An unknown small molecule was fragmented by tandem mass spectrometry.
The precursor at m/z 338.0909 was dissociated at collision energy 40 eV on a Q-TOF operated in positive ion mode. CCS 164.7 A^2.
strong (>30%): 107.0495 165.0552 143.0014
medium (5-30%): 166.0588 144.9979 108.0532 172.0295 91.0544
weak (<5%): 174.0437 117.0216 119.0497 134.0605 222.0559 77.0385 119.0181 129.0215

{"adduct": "[M+H]+", "neutral_mass": "337.0829", "precursor_ion": "C15H17ClN3O4+", "fragments": "174.0437 C6H9ClN3O+; 165.0552 C9H9O3+; 143.0014 C5H4ClN2O+; 119.0497 C8H7O+; 117.0216 C4H6ClN2+; 107.0495 C7H7O+; 91.0544 C7H7+", "diagnostic_ions": "107.0495 = hydroxybenzyl, 91.0544 = benzyl/tropylium, 77.0385 = phenyl", "formula": "C15H16ClN3O4", "rdbe": "9", "groups": "carboxylic acid, amide, benzene ring, pyrazole, aryl chloride", "smiles": "CN(Cc1ccc(OCC(=O)O)cc1)C(=O)c1c(Cl)cnn1C", "name": "2-(4-{[1-(4-chloro-1-methyl-1H-pyrazol-5-yl)-N-methylformamido]methyl}phenoxy)acetic acid"}
